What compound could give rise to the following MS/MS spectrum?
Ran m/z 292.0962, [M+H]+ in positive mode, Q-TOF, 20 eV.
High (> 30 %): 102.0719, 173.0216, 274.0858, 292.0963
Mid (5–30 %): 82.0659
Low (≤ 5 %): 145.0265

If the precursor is [M+H]+, then M = 292.0962 - 1.0073 = 291.0889 Da.
Taking C13H13F4NO2 from the 41 candidates at 10 ppm (+2.3 ppm error, RDBE 6).
Product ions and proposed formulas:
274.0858 C13H12F4NO+, loss of water (H2O)
102.0719 C5H9FN+, loss of C8H5F3O2
82.0659 C5H8N+, loss of C8H6F4O2
Top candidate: [(2S,4S)-4-fluoro-1-[3-(trifluoromethyl)benzoyl]pyrrolidin-2-yl]methanol, C13H13F4NO2, SMILES C(=O)(c1cccc(C(F)(F)F)c1)N1CC(F)CC1CO
